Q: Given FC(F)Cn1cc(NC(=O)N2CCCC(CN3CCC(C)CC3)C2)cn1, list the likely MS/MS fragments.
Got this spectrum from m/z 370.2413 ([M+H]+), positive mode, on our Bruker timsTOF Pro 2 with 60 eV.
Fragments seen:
>30%: [112.1130 [C7H14N+]]
5-30%: [96.0818 [C6H10N+] 98.0972 [C6H12N+] 174.0487 [C6H6F2N3O+]]
<5%: [70.0658 [C4H8N+] 146.0536 [C5H6F2N3+] 223.1817 [C13H23N2O+]]
